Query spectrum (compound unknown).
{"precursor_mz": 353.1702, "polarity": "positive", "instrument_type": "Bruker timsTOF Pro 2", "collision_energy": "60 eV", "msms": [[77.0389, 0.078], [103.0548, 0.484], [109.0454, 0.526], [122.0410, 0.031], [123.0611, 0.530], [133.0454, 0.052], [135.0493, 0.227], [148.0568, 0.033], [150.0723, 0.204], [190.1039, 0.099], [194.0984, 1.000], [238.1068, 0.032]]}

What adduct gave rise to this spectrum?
[M+H]+
What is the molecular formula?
C18H25FN2O2S
Anyone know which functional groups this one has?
amide, tertiary amine, thioether, benzene ring, piperidine, morpholine, aryl fluoride
Structure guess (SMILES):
CSC1CCN(C(=O)C(c2cccc(F)c2)N2CCOCC2)CC1
Record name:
2-(3-fluorophenyl)-1-[4-(methylsulfanyl)piperidin-1-yl]-2-(morpholin-4-yl)ethan-1-one
